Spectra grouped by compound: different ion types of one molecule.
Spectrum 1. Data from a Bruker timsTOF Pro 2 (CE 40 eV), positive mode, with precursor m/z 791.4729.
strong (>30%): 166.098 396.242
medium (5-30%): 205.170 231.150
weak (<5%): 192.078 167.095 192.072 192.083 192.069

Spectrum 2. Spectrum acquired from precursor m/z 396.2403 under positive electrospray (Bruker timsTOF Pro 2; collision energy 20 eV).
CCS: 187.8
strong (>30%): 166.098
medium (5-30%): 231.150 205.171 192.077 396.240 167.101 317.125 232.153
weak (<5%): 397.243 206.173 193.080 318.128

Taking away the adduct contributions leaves 395.2328 from 791.4729 as [2M+H]+, 395.2330 from 396.2403 as [M+H]+.
Chemical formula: C22H29N5O2. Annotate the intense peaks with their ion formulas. from the [2M+H]+ precursor, 231.150 C14H19N2O+, 205.170 C13H21N2+, 192.078 C9H10N3O2+, 167.095 C7H11N4O+, 166.098 C8H12N3O+. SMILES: CN(C)C(=O)c1cc(NC(=O)NCC2CCCN(Cc3ccccc3)C2)ccn1.
